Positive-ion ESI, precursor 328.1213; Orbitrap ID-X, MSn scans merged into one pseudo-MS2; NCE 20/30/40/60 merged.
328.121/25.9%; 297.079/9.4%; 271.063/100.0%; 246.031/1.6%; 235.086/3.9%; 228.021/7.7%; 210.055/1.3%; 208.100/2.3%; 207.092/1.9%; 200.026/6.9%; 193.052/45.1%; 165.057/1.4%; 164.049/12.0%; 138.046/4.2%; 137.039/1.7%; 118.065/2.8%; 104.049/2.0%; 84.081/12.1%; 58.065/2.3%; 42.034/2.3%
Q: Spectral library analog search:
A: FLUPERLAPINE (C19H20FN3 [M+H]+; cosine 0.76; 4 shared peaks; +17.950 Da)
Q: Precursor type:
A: [M+H]+
Q: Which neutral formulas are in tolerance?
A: C18H18ClN3O (+0.6 ppm), C13H23F2NO2S2 (+0.6 ppm), C9H19F5N3O2P (+1.6 ppm); 23 CHNOPSFCl formulas within 5 ppm
Q: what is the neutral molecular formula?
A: C18H18ClN3O
Q: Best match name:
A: loxapine
Q: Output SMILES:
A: CN1CCN(C2=Nc3ccccc3Oc3ccc(Cl)cc32)CC1
